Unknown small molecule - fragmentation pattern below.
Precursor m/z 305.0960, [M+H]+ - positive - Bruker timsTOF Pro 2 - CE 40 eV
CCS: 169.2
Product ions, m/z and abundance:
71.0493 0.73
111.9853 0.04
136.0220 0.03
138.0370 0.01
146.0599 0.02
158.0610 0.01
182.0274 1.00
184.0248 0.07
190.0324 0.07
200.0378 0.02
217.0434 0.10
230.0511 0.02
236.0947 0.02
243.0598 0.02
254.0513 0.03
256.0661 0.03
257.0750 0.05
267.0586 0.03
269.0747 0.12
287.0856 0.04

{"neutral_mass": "304.0882", "precursor_ion": "C15H17N2O3S+", "fragments": "269.0747 C15H13N2OS+, 182.0274 C8H8NO2S+, 71.0493 C4H7O+", "neutral_losses": "H4O2 (two waters) to 269.0747", "formula": "C15H16N2O3S", "rdbe": "9", "groups": "amide; phenol; benzene ring; thiazole", "smiles": "Cc1cccc(O)c1NC(=O)c1csc(C2CCCO2)n1", "name": "N-(2-hydroxy-6-methylphenyl)-2-(oxolan-2-yl)-1,3-thiazole-4-carboxamide"}
